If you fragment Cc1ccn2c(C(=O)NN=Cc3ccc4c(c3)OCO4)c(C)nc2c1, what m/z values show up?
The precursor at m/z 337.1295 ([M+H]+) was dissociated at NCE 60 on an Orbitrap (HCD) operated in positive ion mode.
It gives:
(147.091,100) C9H11N2+
(110.060,37)
(146.084,19) C9H10N2+
(188.082,17) C10H10N3O+
(133.076,14) C8H9N2+
(145.076,13) C9H9N2+
(172.087,13) C10H10N3+
(93.057,10) C6H7N+
